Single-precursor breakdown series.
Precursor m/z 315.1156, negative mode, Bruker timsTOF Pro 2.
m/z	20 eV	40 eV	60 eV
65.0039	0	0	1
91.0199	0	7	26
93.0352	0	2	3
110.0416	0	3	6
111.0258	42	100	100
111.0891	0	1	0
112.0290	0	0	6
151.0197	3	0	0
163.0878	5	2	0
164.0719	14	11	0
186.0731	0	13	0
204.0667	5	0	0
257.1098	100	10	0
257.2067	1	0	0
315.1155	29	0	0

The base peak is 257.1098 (C15H14FN2O-) when the collision energy is low and 111.0258 (C6H4FO-) when it is high.
1. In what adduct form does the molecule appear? [M-H]-
2. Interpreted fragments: 257.1098 C15H14FN2O-, 164.0719 C9H10NO2-, 111.0258 C6H4FO-
3. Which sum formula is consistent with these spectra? C17H17FN2O3
4. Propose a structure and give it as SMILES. CCNC(=O)c1cccc(NC(=O)COc2cccc(F)c2)c1
